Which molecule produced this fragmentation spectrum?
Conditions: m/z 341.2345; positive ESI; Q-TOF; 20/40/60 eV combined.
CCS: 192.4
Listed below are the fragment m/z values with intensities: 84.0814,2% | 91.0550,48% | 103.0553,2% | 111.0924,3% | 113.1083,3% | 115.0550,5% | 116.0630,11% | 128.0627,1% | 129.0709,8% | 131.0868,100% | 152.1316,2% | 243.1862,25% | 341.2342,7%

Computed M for [M+H]+: 341.2345 - 1.0073 = 340.2272
Accurate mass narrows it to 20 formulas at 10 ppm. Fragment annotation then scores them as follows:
C17H29FN4O2 -0.7 ppm, 82%
C20H28N4O +2.7 ppm, 100%
C13H25FN10 +7.2 ppm, 100%
Tied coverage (C20H28N4O / C13H25FN10). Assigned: C20H28N4O | +2.7 ppm | RDBE 9
Product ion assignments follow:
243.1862 C16H23N2+, loss of C4H6N2O
131.0868 C10H11+, loss of C10H18N4O
129.0709 C10H9+, loss of C10H20N4O
116.0630 C9H8+, loss of C11H21N4O
91.0550 C7H7+, loss of C13H22N4O; benzyl/tropylium
Explained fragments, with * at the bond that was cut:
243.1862 *C(C)N1CCN(CC(C)=Cc2ccccc2)CC1
131.0868 *CC(C)=Cc1ccccc1
129.0709 *CC(C)=Cc1ccccc1
116.0630 *C(C)=Cc1ccccc1
Structure: CCc1noc(C(C)N2CCN(CC(C)=Cc3ccccc3)CC2)n1 (C20H28N4O).
